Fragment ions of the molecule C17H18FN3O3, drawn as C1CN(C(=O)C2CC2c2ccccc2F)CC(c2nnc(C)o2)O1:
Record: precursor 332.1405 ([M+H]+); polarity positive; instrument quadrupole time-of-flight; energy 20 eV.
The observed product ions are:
• 135.061 (8)
• 145.046 (4)
• 163.056 (100)
• 168.078 (9)
• 170.093 (89)
• 206.098 (10)
• 332.141 (68)
